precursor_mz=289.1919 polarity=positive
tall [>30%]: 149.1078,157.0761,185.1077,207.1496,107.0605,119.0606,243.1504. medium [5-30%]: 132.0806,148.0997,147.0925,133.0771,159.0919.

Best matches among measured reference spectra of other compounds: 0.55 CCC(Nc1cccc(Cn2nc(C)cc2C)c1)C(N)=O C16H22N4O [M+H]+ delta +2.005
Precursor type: [M+H]+
Candidate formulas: C17H24N2O2 (+2.9 ppm), C14H28N2O2S (-8.8 ppm), C12H22F2N6 (-9.6 ppm); 11 CHNOPSFCl formulas within 10 ppm
Give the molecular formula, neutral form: C17H24N2O2
Identify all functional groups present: amide; aniline nitrogen; benzene ring; morpholine
Canonical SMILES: CC1CN(c2ccccc2NC(=O)C2CCC2)CC(C)O1
Title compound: N-[2-(2,6-dimethylmorpholin-4-yl)phenyl]cyclobutanecarboxamide
Which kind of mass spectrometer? Bruker timsTOF Pro 2
CE: 40 eV
Collision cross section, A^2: 169.8
